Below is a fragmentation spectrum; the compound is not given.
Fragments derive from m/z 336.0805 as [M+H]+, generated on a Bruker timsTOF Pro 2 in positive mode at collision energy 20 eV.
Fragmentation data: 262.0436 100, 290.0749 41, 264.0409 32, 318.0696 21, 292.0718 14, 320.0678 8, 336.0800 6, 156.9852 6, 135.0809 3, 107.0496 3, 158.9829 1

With [M+H]+ as the ion type, we get M = 336.0805 - 1.0073 = 335.0732.
Mass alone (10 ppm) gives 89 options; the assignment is C17H15ClFNO3, error +2.3 ppm, RDBE 10.
Annotated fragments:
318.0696 C17H14ClFNO2+, loss of water (H2O)
290.0749 C16H14ClFNO+, loss of formic acid (or H2O + CO) (CH2O2)
262.0436 C14H10ClFNO+, loss of C3H6O2
156.9852 C7H3ClFO+, loss of C10H13NO2
135.0809 C9H11O+, loss of C8H5ClFNO2
Which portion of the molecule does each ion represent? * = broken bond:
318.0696 *C(=O)C(C)Cc1ccc(NC(=O)c2ccc(Cl)cc2F)cc1
290.0749 *C(C)Cc1ccc(NC(=O)c2ccc(Cl)cc2F)cc1
262.0436 *Cc1ccc(NC(=O)c2ccc(Cl)cc2F)cc1
156.9852 *C(=O)c1ccc(Cl)cc1F
The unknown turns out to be 3-[4-(4-chloro-2-fluorobenzamido)phenyl]-2-methylpropanoic acid; its formula is C17H15ClFNO3 and its SMILES is CC(Cc1ccc(NC(=O)c2ccc(Cl)cc2F)cc1)C(=O)O.
